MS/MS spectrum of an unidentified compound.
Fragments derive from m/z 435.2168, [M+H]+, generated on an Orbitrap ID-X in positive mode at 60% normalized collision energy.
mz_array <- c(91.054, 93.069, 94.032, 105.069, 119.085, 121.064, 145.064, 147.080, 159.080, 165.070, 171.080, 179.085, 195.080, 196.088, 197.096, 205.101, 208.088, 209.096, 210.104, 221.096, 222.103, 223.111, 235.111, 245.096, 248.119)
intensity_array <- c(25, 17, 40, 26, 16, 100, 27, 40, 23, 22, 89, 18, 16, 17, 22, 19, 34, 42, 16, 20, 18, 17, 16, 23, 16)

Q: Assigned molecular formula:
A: C24H31FO6
Q: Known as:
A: flunisolide
Q: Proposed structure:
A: C1C2C3CC(F)C4=CC(=O)C=CC4(C)C3C(O)CC2(C)C2(C(=O)CO)OC(C)(C)OC12
